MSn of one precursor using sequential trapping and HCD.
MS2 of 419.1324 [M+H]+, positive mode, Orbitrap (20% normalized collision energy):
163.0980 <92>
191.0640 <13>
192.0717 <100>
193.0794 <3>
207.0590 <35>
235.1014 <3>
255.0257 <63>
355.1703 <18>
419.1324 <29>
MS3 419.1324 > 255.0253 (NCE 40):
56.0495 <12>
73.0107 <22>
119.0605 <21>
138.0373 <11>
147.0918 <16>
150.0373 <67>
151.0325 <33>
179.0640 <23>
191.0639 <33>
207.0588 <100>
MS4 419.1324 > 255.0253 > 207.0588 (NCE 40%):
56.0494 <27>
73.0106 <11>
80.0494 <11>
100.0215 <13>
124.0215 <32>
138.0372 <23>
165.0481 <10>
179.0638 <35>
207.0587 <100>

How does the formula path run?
C18H23N6O2S2+ -(C8H12N4)-> C10H11N2O2S2+ -(OS)-> C10H11N2OS+
{"formula": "C18H22N6O2S2", "class": "Diazinanes / Piperazines", "name": "2-(4-{[1,2-dimethyl-5-(4-methyl-1,3-thiazol-2-yl)-1H-pyrrol-3-yl]sulfonyl}piperazin-1-yl)pyrimidine", "smiles": "Cc1csc(-c2cc(S(=O)(=O)N3CCN(c4ncccn4)CC3)c(C)n2C)n1"}
